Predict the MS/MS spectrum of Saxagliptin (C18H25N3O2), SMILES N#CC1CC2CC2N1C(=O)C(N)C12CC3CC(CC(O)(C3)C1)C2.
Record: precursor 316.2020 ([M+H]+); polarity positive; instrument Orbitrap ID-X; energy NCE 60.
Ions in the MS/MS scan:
large (30-100%): 180.1383 | medium (5-30%): 93.0694; 105.0696; 119.0852; 135.1166; 145.1010; 162.1274; 163.1116
